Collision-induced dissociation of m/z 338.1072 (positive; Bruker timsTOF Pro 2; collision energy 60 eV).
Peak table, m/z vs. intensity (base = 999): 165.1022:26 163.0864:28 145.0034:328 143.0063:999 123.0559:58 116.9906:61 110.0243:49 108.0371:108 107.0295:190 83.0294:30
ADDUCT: [M+H]+
FORMULA: C16H17ClFN3O2
NAME: 1-[(2-chloro-6-fluorophenyl)methyl]-4-(5-methyl-1,2-oxazole-3-carbonyl)piperazine
SMILES: Cc1cc(C(=O)N2CCN(Cc3c(F)cccc3Cl)CC2)no1
